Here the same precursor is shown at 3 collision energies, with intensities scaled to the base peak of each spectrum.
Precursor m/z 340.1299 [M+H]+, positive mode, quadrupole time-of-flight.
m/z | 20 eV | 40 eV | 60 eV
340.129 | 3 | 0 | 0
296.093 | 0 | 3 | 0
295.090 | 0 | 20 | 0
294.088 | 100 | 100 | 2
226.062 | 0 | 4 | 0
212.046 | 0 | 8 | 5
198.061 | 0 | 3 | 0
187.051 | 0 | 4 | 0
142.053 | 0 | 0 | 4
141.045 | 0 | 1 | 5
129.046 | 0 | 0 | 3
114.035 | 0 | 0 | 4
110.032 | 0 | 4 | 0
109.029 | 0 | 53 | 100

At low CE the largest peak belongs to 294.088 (C16H12N3O3+); by high CE, 109.029 (C6H5O2+) is largest.
{"fragments": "294.088 C16H12N3O3+; 109.029 C6H5O2+", "formula": "C18H17N3O4", "smiles": "CCOC(=O)c1ccn(-c2cccc(NC(=O)c3ccoc3C)c2)n1"}
